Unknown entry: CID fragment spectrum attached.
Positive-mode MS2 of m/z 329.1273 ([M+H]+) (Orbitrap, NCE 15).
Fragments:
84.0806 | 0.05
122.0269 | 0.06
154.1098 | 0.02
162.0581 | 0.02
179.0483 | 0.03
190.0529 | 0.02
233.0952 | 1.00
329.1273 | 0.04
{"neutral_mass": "328.1205", "precursor_ion": "C13H21N4O4S+", "diagnostic_ions": "84.0806 = tetrahydropyridinium (piperidine type)", "formula": "C13H20N4O4S", "rdbe": "6", "groups": "amide; sulfonamide; piperidine", "smiles": "c1ccnnc1OC1CCCN(C(=O)CN(C)S(C)(=O)=O)C1"}
